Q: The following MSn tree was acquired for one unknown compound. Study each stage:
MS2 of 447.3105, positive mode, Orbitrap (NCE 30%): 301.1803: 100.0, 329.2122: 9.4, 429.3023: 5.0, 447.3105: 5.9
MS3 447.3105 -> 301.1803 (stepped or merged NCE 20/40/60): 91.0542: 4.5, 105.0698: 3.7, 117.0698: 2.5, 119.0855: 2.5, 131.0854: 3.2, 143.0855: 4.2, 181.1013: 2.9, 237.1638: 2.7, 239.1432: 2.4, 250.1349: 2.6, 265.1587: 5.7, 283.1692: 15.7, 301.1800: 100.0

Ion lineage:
C27H43O5+ -(C8H18O2)-> C19H25O3+
ADDUCT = [M+H-H2O]+
FORMULA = C27H44O6
CLASS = Steroids and steroid derivatives
NP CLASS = Terpenoids; Steroids; Ecdysteroids
NAME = Ponasterone A
SMILES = CC12CCC3C(=CC(=O)C4CC(O)C(O)CC43C)C1(O)CCC2C(C)(O)C(O)CCC(C)C
REPORTED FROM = Taxus cuspidata, Taxus brevifolia, among others
